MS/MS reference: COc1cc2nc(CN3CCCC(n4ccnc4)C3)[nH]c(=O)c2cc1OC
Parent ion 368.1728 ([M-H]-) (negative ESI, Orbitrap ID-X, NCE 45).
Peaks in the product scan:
67.030|69 <C3H3N2->
161.035|10 <C8H5N2O2->
189.030|44 <C9H5N2O3->
203.045|11 <C10H7N2O3->
204.053|100
270.087|8
285.111|18 <C15H15N3O3->
286.119|21 <C15H16N3O3->
310.130|44 <C16H16N5O2->
338.125|42 <C17H16N5O3->
352.141|5 <C18H18N5O3->
353.149|24 <C18H19N5O3->
